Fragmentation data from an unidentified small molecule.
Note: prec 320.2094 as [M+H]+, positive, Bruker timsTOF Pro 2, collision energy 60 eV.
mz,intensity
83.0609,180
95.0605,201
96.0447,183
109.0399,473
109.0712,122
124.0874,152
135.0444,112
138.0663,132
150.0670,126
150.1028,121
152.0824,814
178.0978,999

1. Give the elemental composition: C16H25N5O2
2. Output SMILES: COc1ccnc(N2CCN(CC(=O)NCC3CCC3)CC2)n1
